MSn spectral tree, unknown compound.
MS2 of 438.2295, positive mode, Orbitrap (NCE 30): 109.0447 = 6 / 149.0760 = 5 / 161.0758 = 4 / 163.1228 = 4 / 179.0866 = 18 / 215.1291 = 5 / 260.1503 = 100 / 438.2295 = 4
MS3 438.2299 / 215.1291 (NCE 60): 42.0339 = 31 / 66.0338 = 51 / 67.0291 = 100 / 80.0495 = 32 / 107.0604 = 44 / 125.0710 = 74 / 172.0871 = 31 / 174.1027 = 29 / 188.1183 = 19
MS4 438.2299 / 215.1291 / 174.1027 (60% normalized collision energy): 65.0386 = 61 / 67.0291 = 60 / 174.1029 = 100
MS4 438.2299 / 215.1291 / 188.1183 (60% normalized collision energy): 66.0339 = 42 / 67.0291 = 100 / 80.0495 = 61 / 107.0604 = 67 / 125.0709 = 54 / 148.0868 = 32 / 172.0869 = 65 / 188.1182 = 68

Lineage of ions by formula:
C24H29FN5O2+, minus C12H14FNO2 gives C12H15N4+, minus C2H3N gives C10H12N3+
C24H29FN5O2+, minus C12H14FNO2 gives C12H15N4+, minus CHN gives C11H14N3+
Question: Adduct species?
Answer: [M+H]+
Question: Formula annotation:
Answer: C24H28FN5O2
Question: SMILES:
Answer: Cc1cc(C)nc(-n2nc(C)c(CC(=O)NC3(c4ccc(F)cc4)CCOCC3)c2C)n1
